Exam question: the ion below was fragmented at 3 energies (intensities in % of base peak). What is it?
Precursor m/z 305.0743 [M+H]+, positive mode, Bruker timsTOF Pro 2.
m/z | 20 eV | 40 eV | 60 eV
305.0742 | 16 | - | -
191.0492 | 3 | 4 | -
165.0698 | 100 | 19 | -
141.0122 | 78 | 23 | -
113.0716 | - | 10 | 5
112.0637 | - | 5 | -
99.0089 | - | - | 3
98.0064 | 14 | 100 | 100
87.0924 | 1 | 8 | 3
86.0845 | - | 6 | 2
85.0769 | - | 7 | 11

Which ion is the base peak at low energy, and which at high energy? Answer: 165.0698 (C5H13N2O2S+) and 98.0064 (C4H4NS+), respectively.
FRAGMENTS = 165.0698 C5H13N2O2S+; 141.0122 C5H5N2OS+; 98.0064 C4H4NS+; 85.0769 C4H9N2+
FORMULA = C10H16N4O3S2
SMILES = CS(=O)(=O)N1CCN(C(=O)NCc2nccs2)CC1
